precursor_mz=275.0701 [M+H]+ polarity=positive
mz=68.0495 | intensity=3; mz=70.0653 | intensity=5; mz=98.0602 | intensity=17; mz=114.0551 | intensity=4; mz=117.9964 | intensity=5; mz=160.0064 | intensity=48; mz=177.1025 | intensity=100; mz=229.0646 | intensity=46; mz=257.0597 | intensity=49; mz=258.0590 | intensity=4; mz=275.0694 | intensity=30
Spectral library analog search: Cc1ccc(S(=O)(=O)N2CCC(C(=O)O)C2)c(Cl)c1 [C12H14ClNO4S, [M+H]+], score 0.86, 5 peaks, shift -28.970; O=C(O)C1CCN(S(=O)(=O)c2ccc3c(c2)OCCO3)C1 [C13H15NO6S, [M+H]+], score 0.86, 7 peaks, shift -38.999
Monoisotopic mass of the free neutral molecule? 274.0623
Formula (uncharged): C10H14N2O5S
Fragment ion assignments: 257.0597 C10H13N2O4S+; 229.0646 C9H13N2O3S+; 160.0064 C5H6NO3S+; 117.9964 C3H4NO2S+; 98.0602 C5H8NO+
Structure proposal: Cc1noc(C)c1S(=O)(=O)N1CCC(C(=O)O)C1
MS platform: Bruker timsTOF Pro 2
Energy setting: 20 eV
Collision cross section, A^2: 152.7
